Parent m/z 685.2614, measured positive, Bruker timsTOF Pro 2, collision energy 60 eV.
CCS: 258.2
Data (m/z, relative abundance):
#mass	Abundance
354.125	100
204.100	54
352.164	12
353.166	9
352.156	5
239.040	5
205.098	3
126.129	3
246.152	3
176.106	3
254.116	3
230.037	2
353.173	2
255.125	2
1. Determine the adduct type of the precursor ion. [2M+Na]+
2. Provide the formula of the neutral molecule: C17H21N3O2S
3. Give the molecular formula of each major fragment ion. 354.125 C17H21N3NaO2S+, 204.100 C10H15NNaO2+, 126.129 C8H16N+
4. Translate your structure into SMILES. O=C(CC1CCCCC1)NCC(=O)Nc1nc2ccccc2s1
